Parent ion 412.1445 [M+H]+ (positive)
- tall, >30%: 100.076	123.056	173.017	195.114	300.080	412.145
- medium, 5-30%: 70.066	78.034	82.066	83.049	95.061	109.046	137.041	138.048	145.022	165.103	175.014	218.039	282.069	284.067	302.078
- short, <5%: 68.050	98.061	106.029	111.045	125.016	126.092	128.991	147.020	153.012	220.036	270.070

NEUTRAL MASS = 411.1361
FORMULA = C19H23ClFN3O4
FRAGMENTS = 300.080 C14H16ClFNO3+, 282.069 C14H14ClFNO2+, 218.039 C9H10ClFNO2+, 173.017 C8H7ClFO+, 109.046 C7H6F+, 100.076 C5H10NO+, 82.066 C5H8N+, 78.034 C5H4N+
GROUPS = amide, benzene ring, aryl fluoride, aryl chloride
NAME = 2-(2-chloro-4-fluorophenoxy)-N-{4-[3-(propan-2-yl)-1,2,4-oxadiazol-5-yl]oxan-4-yl}propanamide
SMILES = CC(Oc1ccc(F)cc1Cl)C(=O)NC1(c2nc(C(C)C)no2)CCOCC1
INSTRUMENT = Bruker timsTOF Pro 2
COLLISION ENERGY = 20/40/60 eV combined
CCS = 193.5
